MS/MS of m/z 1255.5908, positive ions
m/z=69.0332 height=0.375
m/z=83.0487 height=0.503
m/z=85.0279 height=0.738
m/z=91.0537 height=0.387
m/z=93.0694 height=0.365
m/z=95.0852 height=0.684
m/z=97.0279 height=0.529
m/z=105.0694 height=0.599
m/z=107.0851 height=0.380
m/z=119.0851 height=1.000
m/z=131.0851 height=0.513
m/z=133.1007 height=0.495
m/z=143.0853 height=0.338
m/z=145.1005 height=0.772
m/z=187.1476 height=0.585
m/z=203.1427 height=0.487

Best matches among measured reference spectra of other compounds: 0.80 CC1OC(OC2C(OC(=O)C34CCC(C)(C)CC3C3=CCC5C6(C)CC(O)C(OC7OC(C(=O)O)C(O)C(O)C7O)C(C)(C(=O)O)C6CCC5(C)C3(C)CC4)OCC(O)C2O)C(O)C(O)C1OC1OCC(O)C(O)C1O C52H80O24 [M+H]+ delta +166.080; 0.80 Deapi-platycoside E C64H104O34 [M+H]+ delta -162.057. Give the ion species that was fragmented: [M+H]+. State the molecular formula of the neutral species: C58H94O29. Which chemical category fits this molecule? Prenol lipids. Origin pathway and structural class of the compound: Terpenoids > Triterpenoids > Oleanane triterpenoids. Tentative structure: CC1OC(OC2C(OC(=O)C34CCC(C)(C)CC3C3=CCC5C6(C)CC(O)C(OC7OC(COC8OC(CO)C(O)C(O)C8O)C(O)C(O)C7O)C(CO)(CO)C6CCC5(C)C3(C)CC4O)OCC(O)C2O)C(O)C(O)C1OC1OCC(O)C(O)C1O. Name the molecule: Deapi-platycodin D3. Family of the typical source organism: Campanulaceae. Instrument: Orbitrap ID-X. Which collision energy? NCE 60.
